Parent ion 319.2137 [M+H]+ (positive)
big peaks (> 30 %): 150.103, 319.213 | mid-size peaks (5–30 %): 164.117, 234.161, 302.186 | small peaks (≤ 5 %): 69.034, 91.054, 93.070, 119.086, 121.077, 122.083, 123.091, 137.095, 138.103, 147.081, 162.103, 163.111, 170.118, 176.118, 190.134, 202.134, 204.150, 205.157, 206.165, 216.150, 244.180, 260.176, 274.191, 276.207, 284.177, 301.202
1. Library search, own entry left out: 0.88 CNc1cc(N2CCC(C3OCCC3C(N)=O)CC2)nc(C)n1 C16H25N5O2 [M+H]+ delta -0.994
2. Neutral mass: 318.2056
3. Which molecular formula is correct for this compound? C17H26N4O2
4. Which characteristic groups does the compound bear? amide, piperidine, pyrimidine
5. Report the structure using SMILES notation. CCc1cc(N2CCC(C3OCCC3C(N)=O)CC2)nc(C)n1
6. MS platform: Bruker timsTOF Pro 2
7. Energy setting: 40 eV
8. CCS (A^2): 181.7
